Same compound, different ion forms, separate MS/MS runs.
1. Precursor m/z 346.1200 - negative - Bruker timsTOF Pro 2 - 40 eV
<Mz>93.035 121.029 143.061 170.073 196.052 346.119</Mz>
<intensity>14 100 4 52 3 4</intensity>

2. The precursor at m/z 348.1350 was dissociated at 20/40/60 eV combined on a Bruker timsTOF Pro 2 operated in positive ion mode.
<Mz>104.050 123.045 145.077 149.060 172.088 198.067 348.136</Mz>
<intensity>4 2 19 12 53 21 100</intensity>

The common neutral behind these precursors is 347.1273 from 346.1200 as [M-H]-, 347.1277 from 348.1350 as [M+H]+.
Which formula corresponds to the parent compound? C20H17N3O3
Identify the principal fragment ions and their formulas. from the [M-H]- precursor, 196.052 C11H6N3O-, 170.073 C10H8N3-, 121.029 C7H5O2-, 93.035 C6H5O-
Resolved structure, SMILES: O=C(Cc1ccc2c(c1)OCCO2)Nc1cnc(-c2ccccc2)nc1
